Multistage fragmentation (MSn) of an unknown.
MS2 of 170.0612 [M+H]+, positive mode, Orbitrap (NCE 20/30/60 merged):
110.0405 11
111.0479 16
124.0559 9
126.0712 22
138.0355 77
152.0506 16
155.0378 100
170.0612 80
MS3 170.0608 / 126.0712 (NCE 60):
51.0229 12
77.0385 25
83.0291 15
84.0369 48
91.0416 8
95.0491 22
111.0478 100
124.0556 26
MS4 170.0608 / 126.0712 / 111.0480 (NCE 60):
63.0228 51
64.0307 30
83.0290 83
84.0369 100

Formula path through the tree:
C8H9FNO2+, minus CO2 gives C7H9FN+, minus CH3 gives C6H6FN+
Empirical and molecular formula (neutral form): C8H8FNO2
Compound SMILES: CNc1ccc(C(=O)O)cc1F
